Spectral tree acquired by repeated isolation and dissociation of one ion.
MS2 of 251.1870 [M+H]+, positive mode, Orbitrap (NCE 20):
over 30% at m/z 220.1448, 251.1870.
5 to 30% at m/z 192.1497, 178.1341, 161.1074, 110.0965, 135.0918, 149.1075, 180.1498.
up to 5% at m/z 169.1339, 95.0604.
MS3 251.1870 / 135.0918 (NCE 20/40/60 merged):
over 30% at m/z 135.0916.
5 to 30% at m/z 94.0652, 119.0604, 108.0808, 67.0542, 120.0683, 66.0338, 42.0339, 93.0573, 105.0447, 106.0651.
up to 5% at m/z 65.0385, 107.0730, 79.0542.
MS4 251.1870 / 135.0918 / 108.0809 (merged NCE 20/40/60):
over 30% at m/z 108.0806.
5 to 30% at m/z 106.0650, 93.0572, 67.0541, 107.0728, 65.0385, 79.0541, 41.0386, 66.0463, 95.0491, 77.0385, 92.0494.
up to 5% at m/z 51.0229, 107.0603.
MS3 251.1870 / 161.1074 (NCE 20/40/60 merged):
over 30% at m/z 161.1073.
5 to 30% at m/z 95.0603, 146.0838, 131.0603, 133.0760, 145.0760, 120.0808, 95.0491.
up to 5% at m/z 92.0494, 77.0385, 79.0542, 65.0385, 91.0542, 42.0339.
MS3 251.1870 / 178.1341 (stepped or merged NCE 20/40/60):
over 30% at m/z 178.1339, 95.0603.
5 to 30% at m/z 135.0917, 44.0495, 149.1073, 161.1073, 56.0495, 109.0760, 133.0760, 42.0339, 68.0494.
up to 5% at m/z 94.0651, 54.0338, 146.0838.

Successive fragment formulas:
C13H23N4O+, minus C5H12N2O gives C8H11N2+, minus CHN gives C7H10N+
C13H23N4O+, minus C3H10N2O gives C10H13N2+
C13H23N4O+, minus C3H7NO gives C10H16N3+
FORMULA: C13H22N4O
SMILES: CC(=O)NCC1CCCN(C)C1c1cnn(C)c1
